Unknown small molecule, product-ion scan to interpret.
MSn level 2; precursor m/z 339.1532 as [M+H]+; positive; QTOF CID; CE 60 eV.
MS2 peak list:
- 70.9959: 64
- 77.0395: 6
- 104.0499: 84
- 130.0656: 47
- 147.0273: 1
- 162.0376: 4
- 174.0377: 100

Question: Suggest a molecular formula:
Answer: C20H22N2OS
Question: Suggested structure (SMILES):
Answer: Cc1ccccc1CC(CO)NCc1cnc(-c2ccccc2)s1
